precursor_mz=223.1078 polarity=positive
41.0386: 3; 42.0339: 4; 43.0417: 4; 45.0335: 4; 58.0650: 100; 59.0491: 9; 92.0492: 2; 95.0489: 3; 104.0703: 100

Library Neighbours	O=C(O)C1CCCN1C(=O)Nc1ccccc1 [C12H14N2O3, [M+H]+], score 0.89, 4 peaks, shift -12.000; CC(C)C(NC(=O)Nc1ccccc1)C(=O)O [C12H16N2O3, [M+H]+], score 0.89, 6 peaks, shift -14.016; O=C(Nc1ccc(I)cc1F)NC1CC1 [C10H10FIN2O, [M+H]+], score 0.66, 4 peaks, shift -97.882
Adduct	[M+H]+
Neutral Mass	222.1004
Candidate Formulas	C11H14N2O3 (+0.4 ppm), C9H16F2N2S (+1.3 ppm), C6H15ClN6O (+4.2 ppm), C8H15FN2O4 (-4.8 ppm)
Formula	C11H14N2O3
Smiles	CC(C)(NC(=O)Nc1ccccc1)C(=O)O
Instrument	Orbitrap ID-X, MSn scans merged into one pseudo-MS2
Collision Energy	merged NCE 15/20/30/40/60
